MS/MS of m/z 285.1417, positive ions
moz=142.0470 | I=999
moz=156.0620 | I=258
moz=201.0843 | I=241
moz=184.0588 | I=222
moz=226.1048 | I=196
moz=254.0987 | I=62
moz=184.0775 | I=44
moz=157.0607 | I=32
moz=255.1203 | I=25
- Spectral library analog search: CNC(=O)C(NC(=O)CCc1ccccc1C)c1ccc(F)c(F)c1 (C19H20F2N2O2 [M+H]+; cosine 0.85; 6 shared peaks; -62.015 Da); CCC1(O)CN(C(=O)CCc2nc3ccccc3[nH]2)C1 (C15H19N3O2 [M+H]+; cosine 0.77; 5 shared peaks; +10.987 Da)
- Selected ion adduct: [M+H]+
- Anyone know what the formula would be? C14H18F2N2O2
- Write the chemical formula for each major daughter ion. 201.0843 C9H11F2N2O+, 156.0620 C8H8F2N+, 142.0470 C7H6F2N+
- Top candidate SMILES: CCCCC(=O)NC(C(=O)NC)c1ccc(F)c(F)c1
- MS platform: Bruker timsTOF Pro 2
- Collision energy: 20 eV
- CCS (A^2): 242.5
